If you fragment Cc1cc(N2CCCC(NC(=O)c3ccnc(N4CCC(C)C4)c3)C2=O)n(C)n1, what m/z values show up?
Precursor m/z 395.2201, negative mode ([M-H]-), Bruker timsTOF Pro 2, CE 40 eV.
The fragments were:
mz <- c(66.035, 95.053, 110.073, 134.072, 136.090, 161.109, 204.106, 204.113, 228.152, 244.145, 256.147, 272.142, 323.198, 323.206, 395.221)
intensity <- c(4, 3, 39, 3, 7, 91, 3, 20, 38, 100, 5, 3, 3, 3, 68)
label <- c("C4H4N-", NA, "C5H8N3-", "C7H8N3-", "C7H10N3-", "C10H13N2-", NA, "C11H14N3O-", "C14H18N3-", "C14H18N3O-", "C15H18N3O-", "C15H18N3O2-", "C18H23N6-", NA, "C21H27N6O2-")
